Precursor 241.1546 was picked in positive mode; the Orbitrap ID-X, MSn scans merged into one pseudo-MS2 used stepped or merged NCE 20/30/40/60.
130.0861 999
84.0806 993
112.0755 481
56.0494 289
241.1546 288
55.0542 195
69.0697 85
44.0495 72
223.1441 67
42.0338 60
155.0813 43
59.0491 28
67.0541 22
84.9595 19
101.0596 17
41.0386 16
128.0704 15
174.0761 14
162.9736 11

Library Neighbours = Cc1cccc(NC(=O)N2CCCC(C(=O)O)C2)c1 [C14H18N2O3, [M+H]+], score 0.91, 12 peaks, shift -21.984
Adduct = [M+H]+
Formula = C12H20N2O3
Precursor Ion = C12H21N2O3+
Groups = carboxylic acid; urea; piperidine
Smiles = C(=O)(O)C1CCCN(C(=O)NC2CCCC2)C1
